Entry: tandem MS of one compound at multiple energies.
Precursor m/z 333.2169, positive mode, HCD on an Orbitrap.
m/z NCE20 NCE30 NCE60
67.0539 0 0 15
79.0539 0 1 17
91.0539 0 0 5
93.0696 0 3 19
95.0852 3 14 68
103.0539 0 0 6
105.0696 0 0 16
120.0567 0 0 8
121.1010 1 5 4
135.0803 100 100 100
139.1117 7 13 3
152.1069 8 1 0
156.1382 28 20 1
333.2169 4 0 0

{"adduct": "[M+H]+", "fragments": "156.1382 C9H18NO+; 139.1117 C9H15O+; 135.0803 C9H11O+; 105.0696 C8H9+; 95.0852 C7H11+; 93.0696 C7H9+; 79.0539 C6H7+; 67.0539 C5H7+", "formula": "C19H28N2O3", "smiles": "C(=O)(NCc1ccc(C)c(OC)c1)NC1CCCC12CCOCC2"}
